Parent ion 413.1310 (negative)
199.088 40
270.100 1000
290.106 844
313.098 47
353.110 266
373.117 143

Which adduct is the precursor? [M-H]-
Formula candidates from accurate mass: C19H24ClF5O2 (-0.5 ppm), C17H20F6N2O3 (+1.1 ppm), C17H29ClFO6P (+2.0 ppm), C22H26ClF3S (-3.2 ppm); 93 CHNOPSFCl formulas within 5 ppm
Give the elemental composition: C17H20F6N2O3
What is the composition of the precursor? C17H19F6N2O3-
Which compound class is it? Benzenoids > Benzene and substituted derivatives > Benzoic acids and derivatives
Which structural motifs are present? amide; secondary amine; benzene ring; piperidine; trifluoromethyl
Give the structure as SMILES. O=C(NCC1CCCCN1)c1cc(OCC(F)(F)F)ccc1OCC(F)(F)F
What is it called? flecainide
Instrument: Orbitrap ID-X
Collision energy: NCE 20
